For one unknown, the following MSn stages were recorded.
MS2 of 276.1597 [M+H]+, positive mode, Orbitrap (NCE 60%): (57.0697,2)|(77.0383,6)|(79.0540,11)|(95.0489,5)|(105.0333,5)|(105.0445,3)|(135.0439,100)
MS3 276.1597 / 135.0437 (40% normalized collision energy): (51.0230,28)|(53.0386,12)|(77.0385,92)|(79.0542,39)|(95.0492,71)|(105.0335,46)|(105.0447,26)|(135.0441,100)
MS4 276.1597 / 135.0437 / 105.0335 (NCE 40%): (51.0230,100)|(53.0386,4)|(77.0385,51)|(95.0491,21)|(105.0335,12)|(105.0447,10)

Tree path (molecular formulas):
C16H22NO3+, minus C8H15NO gives C8H7O2+, minus CH2O gives C7H5O+
FORMULA: C16H21NO3
SMILES: CC(C)CNC(=O)CCC=Cc1ccc2c(c1)OCO2
NAME: (4E)-N-Isobutyl-5-(1,3-benzodioxol-5-yl)-4-pentenamide
